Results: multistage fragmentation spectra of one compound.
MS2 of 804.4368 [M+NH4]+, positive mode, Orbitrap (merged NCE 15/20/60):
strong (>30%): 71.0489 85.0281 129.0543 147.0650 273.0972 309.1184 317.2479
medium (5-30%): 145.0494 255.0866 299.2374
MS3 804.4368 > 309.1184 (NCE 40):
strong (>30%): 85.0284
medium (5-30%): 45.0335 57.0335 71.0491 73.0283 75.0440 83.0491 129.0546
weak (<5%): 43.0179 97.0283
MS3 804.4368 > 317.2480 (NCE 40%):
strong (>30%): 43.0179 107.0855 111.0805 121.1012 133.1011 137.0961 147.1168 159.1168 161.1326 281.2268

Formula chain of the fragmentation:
C39H66NO16+ -(C27H45NO7)-> C12H21O9+
C39H66NO16+ -(C18H33NO14)-> C21H33O2+
Based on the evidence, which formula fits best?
C39H62O16
SMILES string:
CC(=O)C1=CCC2C3CCC4CC(OC5OC(CO)C(OC6OC(C)C(O)C(O)C6O)C(O)C5OC5OC(CO)C(O)C(O)C5O)CCC4(C)C3CCC12C
